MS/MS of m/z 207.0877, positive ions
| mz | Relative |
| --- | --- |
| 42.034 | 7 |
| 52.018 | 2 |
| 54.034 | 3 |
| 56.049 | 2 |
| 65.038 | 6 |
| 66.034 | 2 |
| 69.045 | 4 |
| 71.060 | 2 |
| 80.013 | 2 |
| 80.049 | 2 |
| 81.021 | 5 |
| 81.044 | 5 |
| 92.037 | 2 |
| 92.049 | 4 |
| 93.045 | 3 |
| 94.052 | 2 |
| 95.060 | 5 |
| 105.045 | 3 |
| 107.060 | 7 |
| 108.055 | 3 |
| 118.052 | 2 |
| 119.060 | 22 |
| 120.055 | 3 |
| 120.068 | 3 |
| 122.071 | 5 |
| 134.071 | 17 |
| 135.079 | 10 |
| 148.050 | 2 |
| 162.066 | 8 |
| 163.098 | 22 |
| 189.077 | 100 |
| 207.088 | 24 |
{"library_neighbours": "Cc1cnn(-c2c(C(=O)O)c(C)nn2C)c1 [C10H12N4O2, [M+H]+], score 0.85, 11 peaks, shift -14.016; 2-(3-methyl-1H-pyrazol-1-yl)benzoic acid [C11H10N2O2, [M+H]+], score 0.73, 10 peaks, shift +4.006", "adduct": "[M+H]+", "formula": "C9H10N4O2", "fragments": "189.077 C9H9N4O+, 163.098 C8H11N4+, 107.060 C6H7N2+", "smiles": "Cn1nc(C)c(C(=O)O)c1-n1cccn1", "instrument": "Orbitrap ID-X, MSn scans merged into one pseudo-MS2", "collision_energy": "stepped or merged NCE 20/30/40/60"}
